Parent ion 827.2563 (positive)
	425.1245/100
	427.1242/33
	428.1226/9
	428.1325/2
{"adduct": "[2M+Na]+", "formula": "C21H23ClN2O4", "instrument": "Bruker timsTOF Pro 2", "collision_energy": "20 eV", "ccs": "284.9"}
